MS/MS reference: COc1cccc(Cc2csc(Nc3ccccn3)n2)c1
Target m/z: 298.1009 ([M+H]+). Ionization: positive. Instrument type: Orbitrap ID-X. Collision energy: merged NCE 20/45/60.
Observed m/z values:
Product m/z	int	ion
91.0540	74	C7H7+
96.0442	44
105.0445	26
120.0555	45
121.0646	362	C8H9O+
130.0651	22
137.0166	25
146.0598	46
160.0756	56
161.0834	69
163.0324	31
177.0363	60
190.0433	214	C9H8N3S+
194.0633	28
298.1010	999	C16H16N3OS+
